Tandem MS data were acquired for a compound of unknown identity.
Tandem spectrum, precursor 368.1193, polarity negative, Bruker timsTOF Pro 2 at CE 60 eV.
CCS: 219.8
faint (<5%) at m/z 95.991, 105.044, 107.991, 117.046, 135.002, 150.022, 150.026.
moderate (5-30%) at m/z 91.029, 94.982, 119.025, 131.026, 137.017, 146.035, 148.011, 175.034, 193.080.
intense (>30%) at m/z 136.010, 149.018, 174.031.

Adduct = [M-H]-
Formula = C18H19N5O2S
Groups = amide, benzene ring, thiophene, imidazole, pyrazole
Smiles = Cc1nn(CC(C)C)c2sc(C(=O)Nc3ccc4[nH]c(=O)[nH]c4c3)cc12
